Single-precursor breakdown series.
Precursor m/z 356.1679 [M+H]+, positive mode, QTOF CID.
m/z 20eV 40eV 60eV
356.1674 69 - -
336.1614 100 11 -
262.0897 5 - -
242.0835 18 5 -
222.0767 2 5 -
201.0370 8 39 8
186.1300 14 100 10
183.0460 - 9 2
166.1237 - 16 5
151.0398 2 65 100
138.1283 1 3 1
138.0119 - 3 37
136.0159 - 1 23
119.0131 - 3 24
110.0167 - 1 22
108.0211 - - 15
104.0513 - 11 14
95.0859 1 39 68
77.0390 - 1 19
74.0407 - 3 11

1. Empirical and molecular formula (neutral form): C18H23F2NO4
2. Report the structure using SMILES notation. COc1cccc(C(=O)N2CCOC3(CCCCC3)C2)c1OC(F)F
